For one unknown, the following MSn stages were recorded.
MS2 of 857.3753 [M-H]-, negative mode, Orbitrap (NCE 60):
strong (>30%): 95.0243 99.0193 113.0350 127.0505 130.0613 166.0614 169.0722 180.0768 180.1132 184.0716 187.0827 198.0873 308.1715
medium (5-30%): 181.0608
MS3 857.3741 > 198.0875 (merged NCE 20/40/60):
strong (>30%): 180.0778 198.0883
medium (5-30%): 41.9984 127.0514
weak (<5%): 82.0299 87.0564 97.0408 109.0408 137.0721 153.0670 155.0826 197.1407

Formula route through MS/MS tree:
C33H53N12O15- -(C25H41N9O12)-> C8H12N3O3-
1. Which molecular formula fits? C33H54N12O15
2. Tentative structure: C(CC(N)=O)(NC(=O)C(CO)NC(=O)CNC(=O)CNC(=O)C(CCC(N)=O)NC(=O)C(CO)NC(=O)C(CCCCN)NC(=O)C(C)NC(=O)C1CCC(=O)N1)C(=O)O
3. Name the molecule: Nonathymulin
